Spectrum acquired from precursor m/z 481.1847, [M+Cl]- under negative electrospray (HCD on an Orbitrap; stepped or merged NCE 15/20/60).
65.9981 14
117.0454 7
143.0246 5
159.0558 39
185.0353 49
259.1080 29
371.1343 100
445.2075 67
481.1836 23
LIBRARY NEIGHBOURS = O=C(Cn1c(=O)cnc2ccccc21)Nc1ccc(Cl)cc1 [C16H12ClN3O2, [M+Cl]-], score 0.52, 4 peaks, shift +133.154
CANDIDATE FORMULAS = C22H30N4O6 (-2.8 ppm), C26H30N4OS (+2.8 ppm), C21H38Cl2F2O3 (-2.9 ppm), C21H36FN2O3PS (-3.4 ppm); 74 CHNOPSFCl formulas within 5 ppm
FORMULA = C22H30N4O6
FRAGMENTS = 445.2075 C22H29N4O6-; 371.1343 C18H19N4O5-; 185.0353 C10H5N2O2-
NEUTRAL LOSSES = ClH (hydrogen chloride) to 445.2075
SMILES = CC(C)(C)OC(=O)Nc1ccc(-c2cc(C(=O)NCCCCCCC(=O)NO)no2)cc1
